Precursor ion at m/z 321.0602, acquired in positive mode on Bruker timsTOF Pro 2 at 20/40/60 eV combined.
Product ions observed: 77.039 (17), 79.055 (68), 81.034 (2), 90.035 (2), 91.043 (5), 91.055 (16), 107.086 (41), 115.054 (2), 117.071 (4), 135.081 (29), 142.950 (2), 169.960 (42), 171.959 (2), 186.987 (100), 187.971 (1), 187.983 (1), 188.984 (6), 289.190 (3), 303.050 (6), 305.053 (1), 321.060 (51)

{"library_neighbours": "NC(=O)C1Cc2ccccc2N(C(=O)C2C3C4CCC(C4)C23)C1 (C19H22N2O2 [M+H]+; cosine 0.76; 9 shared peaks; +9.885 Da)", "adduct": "[M+H-NH3]+", "formula": "C15H20BrN3O", "smiles": "NC1CCC2(CC1)CC2C(=O)NCc1ncccc1Br"}
